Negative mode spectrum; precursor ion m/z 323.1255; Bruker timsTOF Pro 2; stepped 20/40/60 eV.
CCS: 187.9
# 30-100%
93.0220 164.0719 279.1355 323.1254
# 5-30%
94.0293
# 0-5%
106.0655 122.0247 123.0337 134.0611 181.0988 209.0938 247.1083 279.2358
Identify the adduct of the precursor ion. [M-H]-. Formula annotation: C15H20N2O6. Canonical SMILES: COCCC(NC(=O)c1ccnc(OC2CCOC2)c1)C(=O)O.
